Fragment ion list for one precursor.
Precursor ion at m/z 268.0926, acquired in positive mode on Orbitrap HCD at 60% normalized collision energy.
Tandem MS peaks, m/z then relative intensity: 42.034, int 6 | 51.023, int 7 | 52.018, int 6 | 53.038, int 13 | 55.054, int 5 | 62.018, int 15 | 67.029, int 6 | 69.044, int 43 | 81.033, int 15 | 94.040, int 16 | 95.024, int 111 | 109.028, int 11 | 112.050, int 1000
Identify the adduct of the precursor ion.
[M+H]+
Anyone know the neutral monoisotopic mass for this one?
267.0855
Deduce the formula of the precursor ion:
C11H14N3O5+
Which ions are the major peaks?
112.050 C4H6N3O+; 95.024 C4H3N2O+; 69.044 C3H5N2+
Write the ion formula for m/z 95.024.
C4H3N2O+
Which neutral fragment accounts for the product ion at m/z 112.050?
C7H8O4
Formula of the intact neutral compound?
C11H13N3O5
Calculate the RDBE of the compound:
7
Assigned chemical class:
Nucleosides, nucleotides, and analogues > Pyrimidine nucleosides
What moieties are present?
alcohol, pyrimidine, alkyne
Compound:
ethynylcytidine
Proposed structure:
C#CC1(O)C(CO)OC(n2ccc(N)nc2=O)C1O
